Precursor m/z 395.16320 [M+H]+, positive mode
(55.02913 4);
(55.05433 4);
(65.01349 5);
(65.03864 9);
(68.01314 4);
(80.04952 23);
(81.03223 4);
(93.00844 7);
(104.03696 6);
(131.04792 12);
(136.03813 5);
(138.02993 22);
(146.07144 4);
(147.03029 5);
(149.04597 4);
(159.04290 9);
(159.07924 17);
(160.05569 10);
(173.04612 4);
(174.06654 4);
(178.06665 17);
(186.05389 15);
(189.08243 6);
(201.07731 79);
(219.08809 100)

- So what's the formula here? C20H19FN6O2
- What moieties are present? amide, secondary amine, benzene ring, pyridine, piperidine, pyrrolidine, pyrimidine
- Proposed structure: O=C(NO)c1cnc(N2CC3C(C2)C3NCc2ccc3cc(F)ccc3n2)nc1
- What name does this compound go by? Nanatinostat
- Which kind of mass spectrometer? Orbitrap ID-X, MSn scans merged into one pseudo-MS2
- CE: stepped or merged NCE 15/20/40/60
